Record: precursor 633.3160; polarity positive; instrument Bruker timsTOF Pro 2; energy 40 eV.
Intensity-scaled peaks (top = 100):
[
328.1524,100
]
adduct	[2M+Na]+
formula	C17H23NO4
fragments	328.1524 C17H23NNaO4+
